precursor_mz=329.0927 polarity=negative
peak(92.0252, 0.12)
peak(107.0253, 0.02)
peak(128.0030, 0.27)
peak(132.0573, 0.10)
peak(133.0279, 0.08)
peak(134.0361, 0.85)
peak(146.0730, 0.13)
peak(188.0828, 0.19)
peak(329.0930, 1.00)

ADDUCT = [M-H]-
FORMULA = C15H15ClN6O
FRAGMENTS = 188.0828 C10H10N3O-; 146.0730 C8H8N3-; 134.0361 C6H4N3O-; 132.0573 C7H6N3-; 128.0030 C4H3ClN3-; 92.0252 C4H2N3-
GROUPS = pyridine; piperidine; imidazole; pyrimidine; aryl chloride
SMILES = c12cccnc1n(C1CCN(c3ncncc3Cl)CC1)c(=O)[nH]2
INSTRUMENT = Bruker timsTOF Pro 2
COLLISION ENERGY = stepped 20/40/60 eV
CCS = 179.5
